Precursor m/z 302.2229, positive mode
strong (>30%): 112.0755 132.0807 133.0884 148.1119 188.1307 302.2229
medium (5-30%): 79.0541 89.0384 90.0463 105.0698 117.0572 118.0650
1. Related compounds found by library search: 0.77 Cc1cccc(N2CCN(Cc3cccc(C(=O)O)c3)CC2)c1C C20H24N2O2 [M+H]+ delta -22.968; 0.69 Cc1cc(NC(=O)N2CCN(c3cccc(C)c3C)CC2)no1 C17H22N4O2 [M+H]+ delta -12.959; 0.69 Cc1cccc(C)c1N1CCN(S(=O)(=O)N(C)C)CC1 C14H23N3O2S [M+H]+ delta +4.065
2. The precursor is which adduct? [M+H]+
3. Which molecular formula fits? C18H27N3O
4. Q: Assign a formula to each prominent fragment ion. 188.1307 C12H16N2+; 148.1119 C10H14N+; 133.0884 C9H11N+; 132.0807 C9H10N+; 112.0755 C6H10NO+
5. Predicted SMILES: Cc1cccc(N2CCN(CC3CC(=O)N(C)C3)CC2)c1C
6. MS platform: Orbitrap ID-X, MSn scans merged into one pseudo-MS2
7. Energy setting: merged NCE 20/40/45/60
